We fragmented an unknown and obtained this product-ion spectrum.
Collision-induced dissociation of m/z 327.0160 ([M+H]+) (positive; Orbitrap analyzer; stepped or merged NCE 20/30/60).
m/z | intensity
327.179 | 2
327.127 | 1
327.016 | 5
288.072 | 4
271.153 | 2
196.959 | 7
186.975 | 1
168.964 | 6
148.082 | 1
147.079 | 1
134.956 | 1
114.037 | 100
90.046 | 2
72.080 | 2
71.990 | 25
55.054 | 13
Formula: C13H15BrN2OS
Smiles: Cc1ccc(C(=O)NC(=S)N2CCCC2)cc1Br
